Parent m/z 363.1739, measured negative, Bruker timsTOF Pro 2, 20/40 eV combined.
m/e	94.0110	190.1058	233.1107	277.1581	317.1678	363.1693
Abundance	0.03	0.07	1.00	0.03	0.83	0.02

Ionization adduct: [M+HCOO]-. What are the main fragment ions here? 317.1678 C15H23F2N2O3-, 233.1107 C10H15F2N2O2-, 190.1058 C9H14F2NO-, 94.0110 C2H2F2NO-. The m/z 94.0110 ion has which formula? C2H2F2NO-. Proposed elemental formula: C15H24F2N2O3. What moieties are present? amide, alcohol. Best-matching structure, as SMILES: C1(CC(N)=O)CCCN(C(=O)C(F)(F)C2(O)CCCC2)CC1.
